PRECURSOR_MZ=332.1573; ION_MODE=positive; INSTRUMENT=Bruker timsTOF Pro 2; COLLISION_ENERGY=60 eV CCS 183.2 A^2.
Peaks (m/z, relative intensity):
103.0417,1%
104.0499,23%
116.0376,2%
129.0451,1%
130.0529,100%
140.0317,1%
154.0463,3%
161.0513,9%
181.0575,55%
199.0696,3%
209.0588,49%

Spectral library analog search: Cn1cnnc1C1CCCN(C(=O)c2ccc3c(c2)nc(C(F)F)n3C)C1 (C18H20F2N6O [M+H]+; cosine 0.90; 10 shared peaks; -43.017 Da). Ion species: [M+H-H2O]+. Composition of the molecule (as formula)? C18H21F2N3O2. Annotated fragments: 209.0588 C12H7N3O+; 181.0575 C9H7F2N2+; 130.0529 C8H6N2+. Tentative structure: n1(C)c(C(F)F)nc2cc(C(=O)N3CCCC(O)(C4CC4)C3)ccc21.
